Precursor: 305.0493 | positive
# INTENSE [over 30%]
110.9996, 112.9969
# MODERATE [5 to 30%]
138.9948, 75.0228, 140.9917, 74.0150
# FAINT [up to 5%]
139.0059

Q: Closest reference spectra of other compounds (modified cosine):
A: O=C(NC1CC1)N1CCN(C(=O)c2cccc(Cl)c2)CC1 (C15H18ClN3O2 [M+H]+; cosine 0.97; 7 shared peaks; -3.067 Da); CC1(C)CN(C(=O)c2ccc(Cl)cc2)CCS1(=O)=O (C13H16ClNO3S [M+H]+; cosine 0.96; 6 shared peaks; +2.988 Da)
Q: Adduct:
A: [M+H]+
Q: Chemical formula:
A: C15H10ClFN2O2
Q: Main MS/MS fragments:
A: 138.9948 C7H4ClO+, 110.9996 C6H4Cl+, 75.0228 C6H3+
Q: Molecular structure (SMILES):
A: O=C1CN(C(=O)c2ccc(Cl)cc2)c2cccc(F)c2N1
Q: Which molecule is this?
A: 4-(4-chlorobenzoyl)-8-fluoro-1,2,3,4-tetrahydroquinoxalin-2-one
Q: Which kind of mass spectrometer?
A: Bruker timsTOF Pro 2
Q: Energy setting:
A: 60 eV
Q: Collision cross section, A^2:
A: 165.2
